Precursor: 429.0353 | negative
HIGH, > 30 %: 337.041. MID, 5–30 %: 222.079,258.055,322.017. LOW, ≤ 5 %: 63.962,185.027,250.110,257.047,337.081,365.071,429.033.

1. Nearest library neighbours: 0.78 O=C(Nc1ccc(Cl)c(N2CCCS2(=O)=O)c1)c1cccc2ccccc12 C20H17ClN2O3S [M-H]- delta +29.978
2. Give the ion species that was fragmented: [M-H]-
3. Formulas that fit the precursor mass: C17H19ClN2O5S2 (+0.4 ppm), C10H16ClF5N6OS2 (-2.3 ppm), C15H24ClO6PS2 (-3.4 ppm), C15H16ClN4O7P (-4.5 ppm); 180 CHNOPSFCl formulas within 5 ppm
4. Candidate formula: C17H19ClN2O5S2
5. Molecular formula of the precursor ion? C17H18ClN2O5S2-
6. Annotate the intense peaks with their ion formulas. 337.041 C15H14ClN2O3S-
7. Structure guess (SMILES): COc1ccc(S(=O)(=O)Nc2ccc(Cl)c(N3CCCS3(=O)=O)c2)cc1C
8. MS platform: Orbitrap ID-X
9. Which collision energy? NCE 45
